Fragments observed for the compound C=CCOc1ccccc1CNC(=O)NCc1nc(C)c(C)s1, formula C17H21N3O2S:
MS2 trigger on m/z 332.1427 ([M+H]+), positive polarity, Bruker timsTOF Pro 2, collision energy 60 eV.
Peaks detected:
strong (>30%): 86.0191 91.0549 126.0378
medium (5-30%): 70.9956 85.0112 107.0495
weak (<5%): 77.0390 99.0267 128.0624 131.0494 132.0572
